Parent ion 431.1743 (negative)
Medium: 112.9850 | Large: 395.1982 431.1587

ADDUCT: [M+Cl]-
FORMULA: C23H28N2O4
SMILES: C(=O)(NCC1CCCO1)c1ccc(NC(=O)COc2ccccc2C(C)C)cc1
INSTRUMENT: Orbitrap ID-X
COLLISION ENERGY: NCE 15%
